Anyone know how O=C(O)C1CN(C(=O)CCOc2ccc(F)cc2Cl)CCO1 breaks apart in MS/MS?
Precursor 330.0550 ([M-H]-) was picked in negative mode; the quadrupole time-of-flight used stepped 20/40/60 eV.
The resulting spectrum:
109.0095 6 C6H2FO-
144.9866 100 C6H3ClFO-
184.0615 60 C8H10NO4-
330.0547 3 C14H14ClFNO5-
